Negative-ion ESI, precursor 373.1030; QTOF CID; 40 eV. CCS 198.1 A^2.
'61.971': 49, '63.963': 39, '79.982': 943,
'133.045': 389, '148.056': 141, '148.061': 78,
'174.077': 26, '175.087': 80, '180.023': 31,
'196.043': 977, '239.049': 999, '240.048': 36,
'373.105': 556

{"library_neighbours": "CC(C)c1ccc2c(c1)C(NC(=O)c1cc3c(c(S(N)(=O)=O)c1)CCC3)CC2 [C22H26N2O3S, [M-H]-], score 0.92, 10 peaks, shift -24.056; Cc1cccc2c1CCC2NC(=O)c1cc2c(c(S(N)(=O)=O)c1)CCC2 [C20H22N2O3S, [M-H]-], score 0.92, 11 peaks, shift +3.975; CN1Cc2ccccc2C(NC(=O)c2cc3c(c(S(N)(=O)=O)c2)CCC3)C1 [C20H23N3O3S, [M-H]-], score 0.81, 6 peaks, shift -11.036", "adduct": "[M-H]-", "neutral_mass": "374.1100", "formula": "C19H19FN2O3S", "fragments": "239.049 C10H11N2O3S-, 196.043 C9H10NO2S-, 148.056 C9H7FN-, 133.045 C9H6F-, 79.982 H2NO2S-", "rdbe": "11", "name": "N-(5-fluoro-2,3-dihydro-1H-inden-1-yl)-7-sulfamoyl-2,3-dihydro-1H-indene-5-carboxamide", "smiles": "NS(=O)(=O)c1cc(C(=O)NC2CCc3cc(F)ccc32)cc2c1CCC2"}
